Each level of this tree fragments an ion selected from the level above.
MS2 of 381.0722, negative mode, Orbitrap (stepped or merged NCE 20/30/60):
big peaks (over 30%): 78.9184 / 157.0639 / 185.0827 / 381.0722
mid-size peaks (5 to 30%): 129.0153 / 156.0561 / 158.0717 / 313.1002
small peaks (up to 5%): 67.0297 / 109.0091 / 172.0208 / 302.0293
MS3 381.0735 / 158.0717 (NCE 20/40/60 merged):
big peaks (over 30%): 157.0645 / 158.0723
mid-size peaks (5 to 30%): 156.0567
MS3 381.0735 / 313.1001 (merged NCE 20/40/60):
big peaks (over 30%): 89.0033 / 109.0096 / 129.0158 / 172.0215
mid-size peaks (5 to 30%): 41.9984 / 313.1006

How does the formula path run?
C19H18BrN4-, minus C10H10BrN gives C9H8N3-
ADDUCT: [M-H]-
FORMULA: C19H19BrN4
SMILES: Brc1cccc(C2(CNC(c3cccnc3)c3ncc[nH]3)CC2)c1
